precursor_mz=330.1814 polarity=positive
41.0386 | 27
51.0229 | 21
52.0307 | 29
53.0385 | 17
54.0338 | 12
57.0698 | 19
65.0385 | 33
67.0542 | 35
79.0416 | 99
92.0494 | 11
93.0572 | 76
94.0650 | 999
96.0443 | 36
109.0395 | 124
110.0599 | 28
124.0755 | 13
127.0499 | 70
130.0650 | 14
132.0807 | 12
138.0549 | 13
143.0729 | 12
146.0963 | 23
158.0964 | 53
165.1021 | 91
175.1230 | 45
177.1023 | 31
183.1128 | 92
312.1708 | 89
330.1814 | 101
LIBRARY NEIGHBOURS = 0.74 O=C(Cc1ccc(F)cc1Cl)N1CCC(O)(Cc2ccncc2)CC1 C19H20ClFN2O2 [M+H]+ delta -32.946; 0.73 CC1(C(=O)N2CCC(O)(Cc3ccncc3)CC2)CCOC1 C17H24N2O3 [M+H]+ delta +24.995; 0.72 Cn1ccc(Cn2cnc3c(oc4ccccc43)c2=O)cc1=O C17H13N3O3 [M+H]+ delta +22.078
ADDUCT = [M+H]+
NEUTRAL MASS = 329.1739
FORMULA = C18H23N3O3
FRAGMENTS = 183.1128 C9H15N2O2+, 165.1021 C9H13N2O+, 109.0395 C5H5N2O+, 94.0650 C6H8N+, 79.0416 C5H5N+
SMILES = C1CC(O)(Cc2ccncc2)CCN1C(=O)Cc1c(C)noc1C
INSTRUMENT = Orbitrap ID-X, MSn scans merged into one pseudo-MS2
COLLISION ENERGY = stepped or merged NCE 20/30/40/60
